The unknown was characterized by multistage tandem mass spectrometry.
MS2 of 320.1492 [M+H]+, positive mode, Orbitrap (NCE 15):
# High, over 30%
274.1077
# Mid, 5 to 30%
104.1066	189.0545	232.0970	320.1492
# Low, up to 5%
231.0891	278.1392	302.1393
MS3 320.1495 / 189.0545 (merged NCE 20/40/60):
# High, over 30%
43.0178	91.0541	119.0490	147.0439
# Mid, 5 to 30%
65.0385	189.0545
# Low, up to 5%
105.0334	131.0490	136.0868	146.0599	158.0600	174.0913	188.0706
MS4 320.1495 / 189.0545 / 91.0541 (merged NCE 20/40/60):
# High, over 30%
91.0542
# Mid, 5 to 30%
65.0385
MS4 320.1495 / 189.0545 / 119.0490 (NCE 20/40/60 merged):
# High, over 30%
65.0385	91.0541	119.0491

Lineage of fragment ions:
C17H22NO5+, minus C6H13NO2 gives C11H9O3+, minus C4H2O3 gives C7H7+
C17H22NO5+, minus C6H13NO2 gives C11H9O3+, minus C3H2O2 gives C8H7O+
{"formula": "C17H21NO5", "smiles": "CCOCCCN1C(=O)C(O)=C(C(C)=O)C1c1ccc(O)cc1", "name": "4-acetyl-1-(3-ethoxypropyl)-3-hydroxy-5-(4-hydroxyphenyl)-1,5-dihydro-2H-pyrrol-2-one"}
